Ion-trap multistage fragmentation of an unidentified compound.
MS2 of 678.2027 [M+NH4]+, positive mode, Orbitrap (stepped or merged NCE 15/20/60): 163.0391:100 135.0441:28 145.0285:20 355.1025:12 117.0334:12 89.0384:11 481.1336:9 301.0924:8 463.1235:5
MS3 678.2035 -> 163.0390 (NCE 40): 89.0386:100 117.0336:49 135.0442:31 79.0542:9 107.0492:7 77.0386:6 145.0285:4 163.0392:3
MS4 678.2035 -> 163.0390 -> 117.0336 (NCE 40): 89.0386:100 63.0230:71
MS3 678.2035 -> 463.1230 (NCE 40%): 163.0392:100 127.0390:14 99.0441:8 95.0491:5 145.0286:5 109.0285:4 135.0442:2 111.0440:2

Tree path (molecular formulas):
C31H36NO16+ -(C22H29NO13)-> C9H7O3+ -(CH2O2)-> C8H5O+
C31H36NO16+ -(C9H13NO5)-> C22H23O11+
- Empirical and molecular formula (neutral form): C31H32O16
- What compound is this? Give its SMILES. C(C)(O)(CC(=O)O)CC(=O)OC1C(OC(=O)C=Cc2ccc(O)c(O)c2)CC(O)(C(=O)O)CC1OC(=O)C=Cc1ccc(O)c(O)c1
